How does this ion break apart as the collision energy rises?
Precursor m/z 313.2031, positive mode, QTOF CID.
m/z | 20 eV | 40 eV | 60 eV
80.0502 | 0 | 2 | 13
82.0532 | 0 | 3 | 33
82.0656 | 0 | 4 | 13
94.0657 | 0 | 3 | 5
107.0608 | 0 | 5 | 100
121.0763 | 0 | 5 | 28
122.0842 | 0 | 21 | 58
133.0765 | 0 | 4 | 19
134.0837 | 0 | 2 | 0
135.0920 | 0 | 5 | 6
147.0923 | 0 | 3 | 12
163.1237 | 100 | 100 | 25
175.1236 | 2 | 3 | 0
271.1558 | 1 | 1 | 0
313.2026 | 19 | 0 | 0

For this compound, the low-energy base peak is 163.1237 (C10H15N2+) and the high-energy base peak is 107.0608 (C6H7N2+).
Adduct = [M+H]+
Fragments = 163.1237 C10H15N2+, 147.0923 C9H11N2+, 133.0765 C8H9N2+, 122.0842 C7H10N2+, 121.0763 C7H9N2+, 107.0608 C6H7N2+, 82.0656 C5H8N+, 82.0532 C4H6N2+
Formula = C18H24N4O
Smiles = CC1CC(C#N)(C(=O)N2CC(C)(C)C2c2nccn2C2CC2)C1
Name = 1-[2-(1-cyclopropyl-1H-imidazol-2-yl)-3,3-dimethylazetidine-1-carbonyl]-3-methylcyclobutane-1-carbonitrile
